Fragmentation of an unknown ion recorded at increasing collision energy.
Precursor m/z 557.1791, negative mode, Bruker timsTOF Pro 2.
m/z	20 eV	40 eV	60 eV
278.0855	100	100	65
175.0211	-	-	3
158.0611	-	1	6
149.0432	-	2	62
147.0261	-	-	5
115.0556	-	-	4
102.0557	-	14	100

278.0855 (C14H16NO3S-) rules the low-energy spectrum, and 102.0557 (C4H8NO2-) rules the high-energy one.
{"adduct": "[2M-H]-", "formula": "C14H17NO3S", "smiles": "O=C(O)CCCNC(=O)C1SCCc2ccccc21"}
